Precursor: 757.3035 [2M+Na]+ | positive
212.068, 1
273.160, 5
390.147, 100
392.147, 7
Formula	C17H25N3O4S
Smiles	C(C)(NC(=O)c1cccc(C)c1)C(=O)N1CCCC1CS(=O)(=O)NC
Name	3-methyl-N-(1-{2-[(methylsulfamoyl)methyl]pyrrolidin-1-yl}-1-oxopropan-2-yl)benzamide
Instrument	Bruker timsTOF Pro 2
Collision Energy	60 eV
Ccs	260.4
